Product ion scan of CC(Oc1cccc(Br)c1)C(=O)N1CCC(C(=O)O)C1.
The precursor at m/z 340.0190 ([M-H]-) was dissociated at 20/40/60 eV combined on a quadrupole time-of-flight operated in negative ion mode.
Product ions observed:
+ below 5%: m/z 114.056
++ 5-30%: m/z 169.961 / 241.981
+++ above 30% of base peak: m/z 78.918 / 170.945 / 224.008 / 340.018
CCS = 183.1
